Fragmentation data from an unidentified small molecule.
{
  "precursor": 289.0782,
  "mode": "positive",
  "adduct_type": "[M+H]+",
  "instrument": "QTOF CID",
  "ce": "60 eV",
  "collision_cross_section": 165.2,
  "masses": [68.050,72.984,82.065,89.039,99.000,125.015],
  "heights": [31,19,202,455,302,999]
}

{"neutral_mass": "288.0699", "precursor_ion": "C12H18ClN2O2S+", "fragments": "125.015 C7H6Cl+; 89.039 C7H5+; 82.065 C5H8N+", "diagnostic_ions": "125.015 = chlorobenzyl", "formula": "C12H17ClN2O2S", "rdbe": "5", "groups": "primary amine; sulfonamide; benzene ring; pyrrolidine; aryl chloride", "smiles": "Cc1c(Cl)cccc1S(=O)(=O)N1CCC(CN)C1"}
